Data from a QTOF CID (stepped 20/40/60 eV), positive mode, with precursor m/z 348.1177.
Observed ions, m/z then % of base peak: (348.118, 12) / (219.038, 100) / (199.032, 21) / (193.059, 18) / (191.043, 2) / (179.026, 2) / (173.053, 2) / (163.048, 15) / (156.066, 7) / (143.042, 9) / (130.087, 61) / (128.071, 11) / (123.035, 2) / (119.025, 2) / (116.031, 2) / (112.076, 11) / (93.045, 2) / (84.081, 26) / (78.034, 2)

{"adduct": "[M+H]+", "formula": "C14H16F3N3O4", "smiles": "C1CCC(C(=O)O)CN1C(=O)Nc1cccn(CC(F)(F)F)c1=O"}
